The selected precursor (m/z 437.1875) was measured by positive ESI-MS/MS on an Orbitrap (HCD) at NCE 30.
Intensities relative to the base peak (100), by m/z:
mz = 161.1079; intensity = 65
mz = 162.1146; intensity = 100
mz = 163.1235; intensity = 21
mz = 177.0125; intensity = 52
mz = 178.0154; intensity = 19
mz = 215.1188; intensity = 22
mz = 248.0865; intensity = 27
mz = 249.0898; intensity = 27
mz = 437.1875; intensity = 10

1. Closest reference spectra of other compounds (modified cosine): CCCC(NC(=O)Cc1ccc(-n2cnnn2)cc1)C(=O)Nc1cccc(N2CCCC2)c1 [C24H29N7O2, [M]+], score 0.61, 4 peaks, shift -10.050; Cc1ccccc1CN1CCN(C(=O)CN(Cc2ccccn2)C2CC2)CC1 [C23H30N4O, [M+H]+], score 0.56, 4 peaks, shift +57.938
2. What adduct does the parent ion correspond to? [M]+
3. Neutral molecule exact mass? 437.1885
4. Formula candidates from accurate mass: C23H27N5O2S (-1.1 ppm), C13H33FN5O6PS (+1.7 ppm), C20H33F2NO3S2 (+2.4 ppm), C31H23N3 (-2.6 ppm), C16H32N5O5PS (+4.3 ppm); 76 CHNOPSFCl formulas within 5 ppm
5. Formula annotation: C23H27N5O2S
6. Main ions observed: 248.0865 C12H14N3OS+, 215.1188 C13H15N2O+, 177.0125 C8H5N2OS+, 163.1235 C10H15N2+, 161.1079 C10H13N2+
7. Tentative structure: CCCC(NC(=O)c1cnc2snc(C)c2c1)C(=O)Nc1cccc(N2CCCC2)c1
